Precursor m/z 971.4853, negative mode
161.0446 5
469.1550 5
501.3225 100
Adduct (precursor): [M-H]-. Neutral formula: C48H76O20. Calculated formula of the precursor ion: C48H75O20-. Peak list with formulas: 501.3225 C30H45O6-; 469.1550 C18H29O14-. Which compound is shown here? Isochiisanoside. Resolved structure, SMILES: C=C(C)C1CCC2(C(=O)OC3OC(COC4OC(CO)C(OC5OC(C)C(O)C(O)C5O)C(O)C4O)C(O)C(O)C3O)CCC3(C)C(CC(O)C4C5(C)C(CC(=O)O)OC(C)(C)C5CCC43C)C12. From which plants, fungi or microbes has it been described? Eleutherococcus divaricatus, Eleutherococcus sessiliflorus, Eleutherococcus senticosus. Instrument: Orbitrap ID-X. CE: NCE 20%.
